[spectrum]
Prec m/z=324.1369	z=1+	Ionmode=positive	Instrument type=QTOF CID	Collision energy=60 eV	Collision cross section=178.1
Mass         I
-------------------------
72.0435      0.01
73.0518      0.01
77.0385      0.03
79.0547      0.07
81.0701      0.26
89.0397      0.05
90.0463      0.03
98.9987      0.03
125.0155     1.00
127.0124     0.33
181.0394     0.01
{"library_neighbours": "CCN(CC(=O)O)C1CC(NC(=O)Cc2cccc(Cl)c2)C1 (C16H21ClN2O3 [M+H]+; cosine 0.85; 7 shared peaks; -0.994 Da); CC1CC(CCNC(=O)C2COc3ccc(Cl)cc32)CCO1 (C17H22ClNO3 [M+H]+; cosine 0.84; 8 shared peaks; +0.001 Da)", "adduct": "[M+H]+", "formula": "C17H22ClNO3", "precursor_ion": "C17H23ClNO3+", "diagnostic_ions": "125.0155 = chlorobenzyl, 77.0385 = phenyl", "rdbe": "7", "smiles": "CC(Cc1ccccc1Cl)C(=O)NC1CCC(C(=O)O)CC1", "name": "4-[3-(2-chlorophenyl)-2-methylpropanamido]cyclohexane-1-carboxylic acid"}
